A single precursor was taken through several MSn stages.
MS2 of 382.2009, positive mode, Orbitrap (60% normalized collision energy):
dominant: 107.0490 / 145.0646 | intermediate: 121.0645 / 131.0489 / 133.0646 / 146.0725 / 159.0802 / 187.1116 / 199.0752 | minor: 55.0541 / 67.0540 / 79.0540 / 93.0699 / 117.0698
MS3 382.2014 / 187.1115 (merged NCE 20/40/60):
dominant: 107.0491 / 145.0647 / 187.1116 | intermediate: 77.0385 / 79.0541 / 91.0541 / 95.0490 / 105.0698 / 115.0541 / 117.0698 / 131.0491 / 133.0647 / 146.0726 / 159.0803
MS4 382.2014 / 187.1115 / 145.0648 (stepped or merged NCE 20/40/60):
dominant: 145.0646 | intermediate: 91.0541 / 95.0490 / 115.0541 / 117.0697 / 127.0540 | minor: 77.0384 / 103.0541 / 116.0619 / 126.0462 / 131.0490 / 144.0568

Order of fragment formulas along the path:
C23H28NO4+, minus C10H13NO3 gives C13H15O+, minus C3H6 gives C10H9O+
What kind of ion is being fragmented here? [M+NH4]+
State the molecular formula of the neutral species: C23H24O4
Inferred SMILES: CC(=O)Oc1ccc(C(=C2CCCCC2)c2ccc(OC(C)=O)cc2)cc1
Known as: cyclofenil
